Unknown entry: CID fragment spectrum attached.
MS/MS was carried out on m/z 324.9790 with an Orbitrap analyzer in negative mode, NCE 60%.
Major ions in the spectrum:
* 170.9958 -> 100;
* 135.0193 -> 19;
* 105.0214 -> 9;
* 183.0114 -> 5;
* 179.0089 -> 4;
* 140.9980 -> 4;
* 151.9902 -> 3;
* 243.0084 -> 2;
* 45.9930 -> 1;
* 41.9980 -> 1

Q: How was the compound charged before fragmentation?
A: [M-H]-
Q: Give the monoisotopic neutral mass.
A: 325.9861
Q: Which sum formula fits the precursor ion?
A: C13H7Cl2N2O4-
Q: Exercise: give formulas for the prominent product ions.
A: 135.0193 C6H3N2O2-
Q: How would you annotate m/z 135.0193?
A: C6H3N2O2-
Q: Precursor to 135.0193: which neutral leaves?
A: C7H4Cl2O2
Q: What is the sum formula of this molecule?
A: C13H8Cl2N2O4
Q: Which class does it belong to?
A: Anilides
Q: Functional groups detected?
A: amide; phenol; nitro; benzene ring; aryl chloride
Q: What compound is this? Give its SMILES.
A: O=C(Nc1ccc([N+](=O)[O-])cc1Cl)c1cc(Cl)ccc1O
Q: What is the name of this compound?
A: niclosamide
